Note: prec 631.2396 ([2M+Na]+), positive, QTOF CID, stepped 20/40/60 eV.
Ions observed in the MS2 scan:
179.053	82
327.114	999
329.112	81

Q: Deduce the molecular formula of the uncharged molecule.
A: C16H20N2O2S
Q: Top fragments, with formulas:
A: 179.053 C10H11OS+
Q: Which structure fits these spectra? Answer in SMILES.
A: Cc1cc(CN(C)C(=O)c2cc3c(s2)CCCCC3)no1
Q: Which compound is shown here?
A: N-methyl-N-[(5-methyl-1,2-oxazol-3-yl)methyl]-4H,5H,6H,7H,8H-cyclohepta[b]thiophene-2-carboxamide
